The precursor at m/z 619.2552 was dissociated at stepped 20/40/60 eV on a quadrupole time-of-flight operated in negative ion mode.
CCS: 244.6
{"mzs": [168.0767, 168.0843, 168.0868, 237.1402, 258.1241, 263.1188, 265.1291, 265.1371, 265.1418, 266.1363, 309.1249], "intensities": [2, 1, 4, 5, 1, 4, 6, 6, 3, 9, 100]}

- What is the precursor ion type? [2M-H]-
- What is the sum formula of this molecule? C18H18N2O3
- Predicted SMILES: c1cc(C(=O)N2CCCC2C(=O)O)c(C)nc1-c1ccccc1
